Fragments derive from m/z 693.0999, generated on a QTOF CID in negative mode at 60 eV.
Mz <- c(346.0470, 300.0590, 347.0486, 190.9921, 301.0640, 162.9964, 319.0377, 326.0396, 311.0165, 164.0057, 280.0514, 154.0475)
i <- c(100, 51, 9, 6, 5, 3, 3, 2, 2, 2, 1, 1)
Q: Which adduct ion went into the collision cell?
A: [2M-H]-
Q: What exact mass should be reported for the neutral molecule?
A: 347.0540
Q: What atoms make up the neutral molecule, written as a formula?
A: C16H11F2N3O2S
Q: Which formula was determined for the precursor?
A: C32H21F4N6O4S2-
Q: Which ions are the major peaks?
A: 346.0470 C16H10F2N3O2S-; 300.0590 C15H8F2N3O2-; 190.9921 C8H3N2O2S-
Q: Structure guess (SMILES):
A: CSc1[nH]c(=O)c(C(=O)N2CCc3c(F)cc(F)cc32)cc1C#N
